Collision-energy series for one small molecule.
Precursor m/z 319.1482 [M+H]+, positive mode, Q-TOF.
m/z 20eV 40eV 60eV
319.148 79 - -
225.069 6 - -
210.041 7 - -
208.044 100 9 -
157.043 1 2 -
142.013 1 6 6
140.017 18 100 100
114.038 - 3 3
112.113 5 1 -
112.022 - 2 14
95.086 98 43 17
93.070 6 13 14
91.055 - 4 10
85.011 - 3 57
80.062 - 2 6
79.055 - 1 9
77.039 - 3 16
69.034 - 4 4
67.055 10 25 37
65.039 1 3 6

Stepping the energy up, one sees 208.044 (C10H10NO2S+) lose its lead to 140.017 (C6H6NOS+).
Annotate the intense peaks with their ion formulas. 208.044 C10H10NO2S+; 140.017 C6H6NOS+; 112.022 C5H6NS+; 95.086 C7H11+; 93.070 C7H9+; 77.039 C6H5+; 67.055 C5H7+
Give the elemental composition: C17H22N2O2S
Compound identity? 5-cyclopropaneamido-N-(dicyclopropylmethyl)-3-methylthiophene-2-carboxamide
Any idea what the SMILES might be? Cc1cc(NC(=O)C2CC2)sc1C(=O)NC(C1CC1)C1CC1
